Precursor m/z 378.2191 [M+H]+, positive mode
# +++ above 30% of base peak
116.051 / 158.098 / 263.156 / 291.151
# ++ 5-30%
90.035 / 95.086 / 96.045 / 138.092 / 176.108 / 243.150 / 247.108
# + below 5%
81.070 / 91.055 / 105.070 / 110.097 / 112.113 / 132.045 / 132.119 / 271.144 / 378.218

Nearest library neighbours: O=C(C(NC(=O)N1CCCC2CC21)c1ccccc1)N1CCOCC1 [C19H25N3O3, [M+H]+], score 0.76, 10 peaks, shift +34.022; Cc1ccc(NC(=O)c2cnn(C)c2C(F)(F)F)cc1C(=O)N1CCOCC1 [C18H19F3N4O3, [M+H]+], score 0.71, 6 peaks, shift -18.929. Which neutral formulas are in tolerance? C22H32ClNO2 (-0.9 ppm), C20H28FN3O3 (+0.9 ppm), C16H24FN9O (+8.1 ppm), C12H29F2N5O6 (+8.6 ppm), C15H26F3N7O (-8.7 ppm); 44 CHNOPSFCl formulas within 10 ppm. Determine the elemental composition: C20H28FN3O3. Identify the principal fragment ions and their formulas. 291.151 C16H20FN2O2+, 263.156 C15H20FN2O+, 243.150 C15H19N2O+, 158.098 C8H13FNO+, 116.051 C5H7FNO+. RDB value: 8. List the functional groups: amide; urea; benzene ring; morpholine. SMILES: CC1(F)CCCCN(C(=O)NC(C(=O)N2CCOCC2)c2ccccc2)C1. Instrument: Bruker timsTOF Pro 2. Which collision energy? 20/40/60 eV combined. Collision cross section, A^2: 189.4.
